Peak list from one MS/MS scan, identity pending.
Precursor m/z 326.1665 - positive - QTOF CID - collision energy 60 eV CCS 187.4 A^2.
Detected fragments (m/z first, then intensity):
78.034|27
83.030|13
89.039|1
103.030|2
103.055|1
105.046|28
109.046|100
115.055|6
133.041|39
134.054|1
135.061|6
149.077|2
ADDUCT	[M+H]+
NEUTRAL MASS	325.1590
PRECURSOR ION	C19H21FN3O+
FRAGMENTS	135.061 C9H8F+; 133.041 C7H5N2O+; 109.046 C7H6F+; 78.034 C5H4N+
DIAGNOSTIC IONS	109.046 = fluorobenzyl
FORMULA	C19H20FN3O
RDBE	11
GROUPS	amide, nitrile, benzene ring, piperidine, aryl fluoride
NAME	5-{4-[(4-fluorophenyl)methyl]piperidine-1-carbonyl}-1-methyl-1H-pyrrole-3-carbonitrile
SMILES	Cn1cc(C#N)cc1C(=O)N1CCC(Cc2ccc(F)cc2)CC1
